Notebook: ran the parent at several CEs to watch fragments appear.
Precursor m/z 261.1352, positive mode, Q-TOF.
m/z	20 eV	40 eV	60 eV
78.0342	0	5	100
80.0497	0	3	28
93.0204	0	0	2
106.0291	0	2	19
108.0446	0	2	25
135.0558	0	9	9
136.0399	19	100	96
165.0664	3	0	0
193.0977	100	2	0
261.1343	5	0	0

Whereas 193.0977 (C10H13N2O2+) is the most intense fragment under gentle conditions, 78.0342 (C5H4N+) prevails under harsh ones.
ADDUCT	[M+H]+
FRAGMENTS	193.0977 C10H13N2O2+, 136.0399 C7H6NO2+, 108.0446 C6H6NO+, 106.0291 C6H4NO+, 80.0497 C5H6N+, 78.0342 C5H4N+
FORMULA	C13H16N4O2
SMILES	COc1ncccc1C(=O)NCCCn1ccnc1
